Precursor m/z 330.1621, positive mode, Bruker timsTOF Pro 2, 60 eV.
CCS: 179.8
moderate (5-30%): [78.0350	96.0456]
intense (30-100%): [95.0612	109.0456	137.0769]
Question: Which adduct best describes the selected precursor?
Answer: [M+H]+
Question: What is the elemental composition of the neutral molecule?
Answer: C18H20FN3O2
Question: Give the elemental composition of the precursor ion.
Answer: C18H21FN3O2+
Question: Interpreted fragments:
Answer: 137.0769 C9H10F+, 109.0456 C7H6F+
Question: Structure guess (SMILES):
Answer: c1cc(C(C)(C)C(=O)NCCC(=O)Nc2ccncc2)ccc1F
